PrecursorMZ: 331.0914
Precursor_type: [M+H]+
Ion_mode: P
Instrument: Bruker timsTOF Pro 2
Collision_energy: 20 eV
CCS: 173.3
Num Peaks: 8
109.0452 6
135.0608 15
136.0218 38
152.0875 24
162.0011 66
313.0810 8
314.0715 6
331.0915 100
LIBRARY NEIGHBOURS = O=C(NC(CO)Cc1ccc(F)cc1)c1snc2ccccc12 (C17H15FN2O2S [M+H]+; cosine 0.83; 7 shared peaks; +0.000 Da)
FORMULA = C17H15FN2O2S
FRAGMENTS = 313.0810 C17H14FN2OS+; 162.0011 C8H4NOS+; 152.0875 C9H11FN+; 136.0218 C7H6NS+; 135.0608 C9H8F+; 109.0452 C7H6F+
DIAGNOSTIC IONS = 109.0452 = fluorobenzyl
SMILES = C(=O)(NC(CO)Cc1cccc(F)c1)c1snc2ccccc12
NAME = N-[1-(3-fluorophenyl)-3-hydroxypropan-2-yl]-2,1-benzothiazole-3-carboxamide
